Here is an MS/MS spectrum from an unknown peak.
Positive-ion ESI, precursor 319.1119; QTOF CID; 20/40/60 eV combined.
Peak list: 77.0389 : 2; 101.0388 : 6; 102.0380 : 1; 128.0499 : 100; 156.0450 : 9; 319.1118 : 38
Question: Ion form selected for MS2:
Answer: [M+H]+
Question: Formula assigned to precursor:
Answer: C16H19N2O3S+
Question: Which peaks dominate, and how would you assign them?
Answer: 156.0450 C10H6NO+, 128.0499 C9H6N+
Question: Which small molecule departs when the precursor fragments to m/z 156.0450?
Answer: C6H13NO2S
Question: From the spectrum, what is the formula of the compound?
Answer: C16H18N2O3S
Question: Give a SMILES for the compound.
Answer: CC1C(C)S(=O)(=O)CCN1C(=O)c1nccc2ccccc12
